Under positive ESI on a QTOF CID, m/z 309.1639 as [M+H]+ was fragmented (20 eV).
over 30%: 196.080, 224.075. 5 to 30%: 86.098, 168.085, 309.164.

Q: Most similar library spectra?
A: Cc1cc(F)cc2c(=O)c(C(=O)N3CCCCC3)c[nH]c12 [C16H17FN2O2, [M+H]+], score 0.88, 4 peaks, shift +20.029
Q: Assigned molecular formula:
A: C16H24N2O2S
Q: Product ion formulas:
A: 224.075 C11H14NO2S+; 196.080 C10H14NOS+; 168.085 C9H14NS+; 86.098 C5H12N+
Q: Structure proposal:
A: CCC1CCc2c(sc(=O)n2CC(=O)N2CCCCC2)C1
Q: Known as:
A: 6-ethyl-3-[2-oxo-2-(piperidin-1-yl)ethyl]-2,3,4,5,6,7-hexahydro-1,3-benzothiazol-2-one
